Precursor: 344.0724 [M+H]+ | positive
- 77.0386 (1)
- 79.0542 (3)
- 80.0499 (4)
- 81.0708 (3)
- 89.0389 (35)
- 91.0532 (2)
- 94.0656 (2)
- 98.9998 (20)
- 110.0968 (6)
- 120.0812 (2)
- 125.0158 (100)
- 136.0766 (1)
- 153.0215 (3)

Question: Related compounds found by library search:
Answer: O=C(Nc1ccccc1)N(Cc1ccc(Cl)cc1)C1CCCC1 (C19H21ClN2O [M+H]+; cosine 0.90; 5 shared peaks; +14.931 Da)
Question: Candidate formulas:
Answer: C15H18ClNO4S (+1.8 ppm), C13H14FN3O5S (+3.8 ppm), C19H10ClN5 (+7.7 ppm), C12H22ClNO4S2 (-8.0 ppm); 98 CHNOPSFCl formulas within 10 ppm
Question: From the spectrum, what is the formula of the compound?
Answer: C15H18ClNO4S
Question: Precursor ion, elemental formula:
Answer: C15H19ClNO4S+
Question: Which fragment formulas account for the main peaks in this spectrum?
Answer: 125.0158 C7H6Cl+; 110.0968 C7H12N+; 89.0389 C7H5+
Question: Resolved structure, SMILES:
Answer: Cc1cc(S(=O)(=O)N2CC(C(=O)O)C(C3CC3)C2)ccc1Cl
Question: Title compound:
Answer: rac-(3R,4R)-1-(4-chloro-3-methylbenzenesulfonyl)-4-cyclopropylpyrrolidine-3-carboxylic acid
Question: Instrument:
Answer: Bruker timsTOF Pro 2
Question: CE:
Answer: 60 eV
Question: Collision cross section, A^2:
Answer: 174.9
